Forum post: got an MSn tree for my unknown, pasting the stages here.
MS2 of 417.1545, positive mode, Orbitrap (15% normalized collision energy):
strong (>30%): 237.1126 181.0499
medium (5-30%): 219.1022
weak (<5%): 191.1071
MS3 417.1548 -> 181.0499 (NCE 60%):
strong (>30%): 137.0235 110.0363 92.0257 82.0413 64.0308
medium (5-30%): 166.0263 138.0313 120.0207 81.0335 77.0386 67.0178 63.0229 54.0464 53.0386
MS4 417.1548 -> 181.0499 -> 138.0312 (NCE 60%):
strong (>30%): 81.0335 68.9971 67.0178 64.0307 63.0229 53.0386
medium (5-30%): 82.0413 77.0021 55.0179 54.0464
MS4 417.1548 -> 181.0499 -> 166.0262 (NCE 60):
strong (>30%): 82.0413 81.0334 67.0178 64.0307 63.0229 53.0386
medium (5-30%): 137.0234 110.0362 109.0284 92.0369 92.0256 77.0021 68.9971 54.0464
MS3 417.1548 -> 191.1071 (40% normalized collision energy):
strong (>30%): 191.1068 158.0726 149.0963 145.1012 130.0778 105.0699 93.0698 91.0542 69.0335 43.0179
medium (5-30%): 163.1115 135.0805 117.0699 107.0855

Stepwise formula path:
C22H25O8+ -(C13H16O4)-> C9H9O4+ -(C2H3O)-> C7H6O3+
C22H25O8+ -(C13H16O4)-> C9H9O4+ -(CH3)-> C8H6O4+
C22H25O8+ -(C10H10O6)-> C12H15O2+
Adduct: [M+H]+
Formula: C22H24O8
Smiles: C1OC(C=CC)=CC2=C1C(=O)C(C)(O)C(OC(=O)c1c(O)cc(OC)c(O)c1C)C2
